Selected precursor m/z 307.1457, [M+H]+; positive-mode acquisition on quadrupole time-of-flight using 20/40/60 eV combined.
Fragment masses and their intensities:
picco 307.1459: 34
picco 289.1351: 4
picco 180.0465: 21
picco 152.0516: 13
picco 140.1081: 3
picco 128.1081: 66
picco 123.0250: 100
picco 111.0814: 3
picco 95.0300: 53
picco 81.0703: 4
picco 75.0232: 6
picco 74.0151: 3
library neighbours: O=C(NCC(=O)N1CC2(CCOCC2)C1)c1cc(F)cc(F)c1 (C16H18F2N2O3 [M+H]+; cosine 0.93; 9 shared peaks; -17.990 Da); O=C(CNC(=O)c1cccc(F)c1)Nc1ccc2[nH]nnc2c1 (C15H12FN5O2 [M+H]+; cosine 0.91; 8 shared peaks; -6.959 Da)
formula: C16H19FN2O3
fragments: 128.1081 C7H14NO+; 123.0250 C7H4FO+; 95.0300 C6H4F+
smiles: O=C(NCC(=O)N1CC2(CCOCC2)C1)c1cccc(F)c1
